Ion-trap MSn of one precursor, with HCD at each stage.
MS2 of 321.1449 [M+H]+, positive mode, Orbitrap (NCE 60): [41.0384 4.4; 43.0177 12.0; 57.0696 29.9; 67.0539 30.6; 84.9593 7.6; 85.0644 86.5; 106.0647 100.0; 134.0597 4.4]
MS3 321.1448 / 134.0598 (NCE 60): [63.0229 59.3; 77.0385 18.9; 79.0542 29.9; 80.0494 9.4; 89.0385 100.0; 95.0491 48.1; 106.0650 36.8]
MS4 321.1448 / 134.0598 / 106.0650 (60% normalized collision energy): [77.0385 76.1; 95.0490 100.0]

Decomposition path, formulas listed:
C16H21N2O5+, minus C8H13NO4 gives C8H8NO+, minus CO gives C7H8N+
- Formula: C16H20N2O5
- Structural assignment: O=C(O)CNC(=O)Cc1ccc(NC(=O)C2CCCCO2)cc1
